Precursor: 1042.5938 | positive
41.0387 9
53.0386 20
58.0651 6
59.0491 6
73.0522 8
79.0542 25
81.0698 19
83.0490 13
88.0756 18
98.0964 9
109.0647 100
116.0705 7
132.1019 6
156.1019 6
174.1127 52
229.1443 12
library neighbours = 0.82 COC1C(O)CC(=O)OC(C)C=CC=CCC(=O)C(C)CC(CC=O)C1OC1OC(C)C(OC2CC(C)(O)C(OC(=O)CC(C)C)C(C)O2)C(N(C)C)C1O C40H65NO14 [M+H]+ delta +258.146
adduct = [M+H]+
formula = C53H87NO19
fragments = 229.1443 C12H21O4+; 109.0647 C7H9O+; 88.0756 C4H10NO+; 83.0490 C5H7O+; 81.0698 C6H9+; 79.0542 C6H7+; 53.0386 C4H5+; 41.0387 C3H5+
class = Carbohydrates and carbohydrate conjugates
np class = Polyketides; Macrolides; Tylosins
name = Tylvalosin
smiles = CCC1OC(=O)CC(OC(C)=O)C(C)C(OC2OC(C)C(OC3CC(C)(O)C(OC(=O)CC(C)C)C(C)O3)C(N(C)C)C2O)C(CC=O)CC(C)C(=O)C=CC(C)=CC1COC1OC(C)C(O)C(OC)C1OC
instrument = Orbitrap ID-X, MSn scans merged into one pseudo-MS2
collision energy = merged NCE 20/30/40/60
